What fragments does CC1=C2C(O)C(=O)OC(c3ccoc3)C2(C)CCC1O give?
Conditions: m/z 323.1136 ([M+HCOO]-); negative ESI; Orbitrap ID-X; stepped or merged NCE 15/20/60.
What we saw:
5-30% | 323.1114, 277.1066 [C15H17O5-], 259.0961 [C15H15O4-]
above 30% of base peak | 44.9978 [CHO2-]
